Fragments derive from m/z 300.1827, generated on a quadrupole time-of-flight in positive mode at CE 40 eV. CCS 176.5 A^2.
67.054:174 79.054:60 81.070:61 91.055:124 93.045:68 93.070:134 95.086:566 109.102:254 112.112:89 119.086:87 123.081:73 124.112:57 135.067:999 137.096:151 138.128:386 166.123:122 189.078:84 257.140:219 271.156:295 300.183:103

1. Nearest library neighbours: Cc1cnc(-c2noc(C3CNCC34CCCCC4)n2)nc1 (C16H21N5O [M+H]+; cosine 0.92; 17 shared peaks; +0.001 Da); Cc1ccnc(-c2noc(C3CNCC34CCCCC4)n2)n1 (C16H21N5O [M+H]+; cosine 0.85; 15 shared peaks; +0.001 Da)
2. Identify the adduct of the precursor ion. [M+H]+
3. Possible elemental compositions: C16H21N5O (+2.7 ppm), C16H29NS2 (+4.3 ppm), C15H25NO5 (+7.2 ppm), C13H27F2NO2S (+7.9 ppm); 15 CHNOPSFCl formulas within 10 ppm
4. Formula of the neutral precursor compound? C16H21N5O
5. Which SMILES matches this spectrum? Cc1cncnc1-c1noc(C2CNCC23CCCCC3)n1
